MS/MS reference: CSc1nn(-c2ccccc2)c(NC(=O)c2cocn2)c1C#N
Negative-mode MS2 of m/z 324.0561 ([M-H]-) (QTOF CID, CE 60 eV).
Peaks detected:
81.975;30 / 82.016;8 / 90.009;51 / 95.978;9 / 103.017;8 / 107.978;39 / 110.012;15 / 117.045;36 / 130.028;25 / 141.045;51 / 145.015;15 / 148.992;5 [C5HN4S-] / 166.041;9 [C10H4N3-] / 193.052;100 [C11H5N4-] / 198.012;11 [C10H4N3S-] / 205.052;6 [C12H5N4-] / 225.024;42 [C11H5N4S-] / 232.063;9 / 238.019;7 / 239.024;6
